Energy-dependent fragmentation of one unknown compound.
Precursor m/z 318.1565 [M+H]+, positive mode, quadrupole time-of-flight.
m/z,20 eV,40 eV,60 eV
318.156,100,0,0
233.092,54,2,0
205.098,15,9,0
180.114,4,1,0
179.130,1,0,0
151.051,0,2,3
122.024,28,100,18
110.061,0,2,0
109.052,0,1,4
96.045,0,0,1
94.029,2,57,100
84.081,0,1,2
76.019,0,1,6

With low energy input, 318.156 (C15H20N5O3+) is the prominent product ion; with high energy input, 94.029 (C5H4NO+) is.
FRAGMENTS: 205.098 C11H13N2O2+, 122.024 C6H4NO2+, 94.029 C5H4NO+
FORMULA: C15H19N5O3
SMILES: c1(C2CCCN(C(=O)c3cncc(O)c3)C2)nc(N(C)C)no1
